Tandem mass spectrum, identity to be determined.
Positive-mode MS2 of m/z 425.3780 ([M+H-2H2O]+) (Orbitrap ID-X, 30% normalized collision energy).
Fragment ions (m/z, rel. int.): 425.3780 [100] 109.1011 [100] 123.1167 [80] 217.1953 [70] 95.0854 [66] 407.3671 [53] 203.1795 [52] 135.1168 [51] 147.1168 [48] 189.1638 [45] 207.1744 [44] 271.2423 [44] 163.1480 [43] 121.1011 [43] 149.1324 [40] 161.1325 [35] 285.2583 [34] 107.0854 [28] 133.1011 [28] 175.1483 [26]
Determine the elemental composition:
C30H52O3
Annotated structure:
C1C(O)C2C(C(C)(O)CCC=C(C)C)CCC2(C)C2(C)CCC3C(C)(C)C(O)CCC3(C)C12
Identify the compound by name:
Protopanaxadiol
Most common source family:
Betulaceae
